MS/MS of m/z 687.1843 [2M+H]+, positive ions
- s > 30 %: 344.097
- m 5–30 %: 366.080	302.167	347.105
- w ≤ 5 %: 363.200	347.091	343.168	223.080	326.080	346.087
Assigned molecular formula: C15H18FNO5S
Substructure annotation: carboxylic acid, amide, sulfone, benzene ring, aryl fluoride
Compound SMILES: CS(=O)(=O)Cc1ccc(F)cc1CNC(=O)C1(C(=O)O)CCC1
MS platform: Bruker timsTOF Pro 2
CE: 20 eV
Collision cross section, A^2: 241.1
